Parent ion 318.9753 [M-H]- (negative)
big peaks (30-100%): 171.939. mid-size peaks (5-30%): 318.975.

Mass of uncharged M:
319.9830
What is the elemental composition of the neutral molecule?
C10H13BrN2O3S
Which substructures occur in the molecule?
amide; sulfonamide; pyridine; aryl bromide
Candidate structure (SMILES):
CC(C)(C)C(=O)NS(=O)(=O)c1ccc(Br)cn1
Which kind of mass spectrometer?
Orbitrap ID-X
Energy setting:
NCE 20%
